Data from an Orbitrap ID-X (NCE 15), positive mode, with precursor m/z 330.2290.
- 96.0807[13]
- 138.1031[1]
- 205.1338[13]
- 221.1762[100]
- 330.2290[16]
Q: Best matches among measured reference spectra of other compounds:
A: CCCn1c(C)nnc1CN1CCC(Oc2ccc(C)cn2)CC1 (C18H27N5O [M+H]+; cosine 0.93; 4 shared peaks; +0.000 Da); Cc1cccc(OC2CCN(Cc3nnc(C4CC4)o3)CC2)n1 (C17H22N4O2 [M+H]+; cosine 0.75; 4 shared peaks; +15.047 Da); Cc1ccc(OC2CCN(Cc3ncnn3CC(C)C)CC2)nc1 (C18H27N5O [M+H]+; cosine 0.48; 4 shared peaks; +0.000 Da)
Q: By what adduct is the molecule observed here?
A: [M+H]+
Q: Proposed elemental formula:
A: C18H27N5O
Q: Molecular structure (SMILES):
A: Cc1cccnc1OC1CCN(Cc2nnc(C(C)C)n2C)CC1
